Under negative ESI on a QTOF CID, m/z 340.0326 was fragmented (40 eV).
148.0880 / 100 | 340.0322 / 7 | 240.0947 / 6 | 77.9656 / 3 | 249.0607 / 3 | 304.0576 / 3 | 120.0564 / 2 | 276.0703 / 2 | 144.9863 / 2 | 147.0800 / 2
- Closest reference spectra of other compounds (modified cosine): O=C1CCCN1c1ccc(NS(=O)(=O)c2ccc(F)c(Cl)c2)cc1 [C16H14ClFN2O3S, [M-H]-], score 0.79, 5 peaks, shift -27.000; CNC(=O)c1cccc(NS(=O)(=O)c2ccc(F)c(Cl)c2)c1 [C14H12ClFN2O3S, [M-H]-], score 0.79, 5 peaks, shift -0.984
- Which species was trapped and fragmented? [M-H]-
- Exact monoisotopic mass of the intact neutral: 341.0401
- Molecular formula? C14H13ClFN3O2S
- Product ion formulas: 148.0880 C8H10N3-; 77.9656 NO2S-
- Inferred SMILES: O=S(=O)(Nc1cnc2c(n1)CCCC2)c1cc(F)ccc1Cl
